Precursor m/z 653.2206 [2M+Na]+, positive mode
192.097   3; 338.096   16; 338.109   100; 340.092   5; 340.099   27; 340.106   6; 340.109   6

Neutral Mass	315.1150
Formula	C14H19ClFN3O2
Instrument	Bruker timsTOF Pro 2
Collision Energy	60 eV
Ccs	261.8
